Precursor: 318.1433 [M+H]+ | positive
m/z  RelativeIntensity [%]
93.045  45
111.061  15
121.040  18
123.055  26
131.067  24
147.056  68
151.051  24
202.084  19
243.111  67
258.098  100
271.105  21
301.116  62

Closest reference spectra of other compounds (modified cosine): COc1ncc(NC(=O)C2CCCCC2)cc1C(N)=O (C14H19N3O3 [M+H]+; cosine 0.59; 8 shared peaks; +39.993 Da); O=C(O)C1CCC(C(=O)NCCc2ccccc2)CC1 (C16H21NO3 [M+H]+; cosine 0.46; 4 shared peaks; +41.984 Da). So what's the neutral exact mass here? 317.1351. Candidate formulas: C14H18F3N3O2 (+2.9 ppm), C14H21F2N3OS (-4.2 ppm), C19H21ClFN (+4.3 ppm), C9H19N9O2S (-7.0 ppm), C10H25Cl2N5O2 (-7.9 ppm); 39 CHNOPSFCl formulas within 10 ppm. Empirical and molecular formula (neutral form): C14H18F3N3O2. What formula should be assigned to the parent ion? C14H19F3N3O2+. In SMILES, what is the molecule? COc1ncc(NC2CCC(C(F)(F)F)CC2)cc1C(N)=O. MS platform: Bruker timsTOF Pro 2. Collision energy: 40 eV. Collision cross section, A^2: 175.3.
